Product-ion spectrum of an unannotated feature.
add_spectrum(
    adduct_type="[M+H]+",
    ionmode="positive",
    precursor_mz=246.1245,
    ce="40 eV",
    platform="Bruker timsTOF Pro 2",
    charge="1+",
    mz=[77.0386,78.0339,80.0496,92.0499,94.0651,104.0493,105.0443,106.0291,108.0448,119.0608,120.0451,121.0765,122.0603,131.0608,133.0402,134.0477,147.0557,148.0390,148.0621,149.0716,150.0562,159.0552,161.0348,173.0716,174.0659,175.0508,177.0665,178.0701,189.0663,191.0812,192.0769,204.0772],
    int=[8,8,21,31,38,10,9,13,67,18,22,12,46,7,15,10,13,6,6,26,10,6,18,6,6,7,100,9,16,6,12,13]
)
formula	C13H15N3O2
smiles	c12c(C(=O)N3CCCC3)cc(C)nc1onc2C
